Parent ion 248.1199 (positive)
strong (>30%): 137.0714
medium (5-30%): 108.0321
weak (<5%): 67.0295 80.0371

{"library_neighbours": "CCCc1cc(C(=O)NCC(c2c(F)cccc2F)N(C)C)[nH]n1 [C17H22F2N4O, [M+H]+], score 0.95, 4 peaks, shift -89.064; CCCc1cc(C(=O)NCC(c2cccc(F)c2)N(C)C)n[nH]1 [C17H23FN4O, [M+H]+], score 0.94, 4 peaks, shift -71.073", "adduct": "[M+H]+", "candidate_formulas": "C5H16ClF2N7 (+1.0 ppm), C13H14FN3O (+2.2 ppm), C16H13N3 (+6.8 ppm); 12 CHNOPSFCl formulas within 10 ppm", "formula": "C13H14FN3O", "fragments": "137.0714 C7H9N2O+; 108.0321 C5H4N2O+; 80.0371 C4H4N2+", "smiles": "CCCc1cc(C(=O)Nc2ccc(F)cc2)[nH]n1", "instrument": "Bruker timsTOF Pro 2", "collision_energy": "40 eV", "ccs": "157.8"}
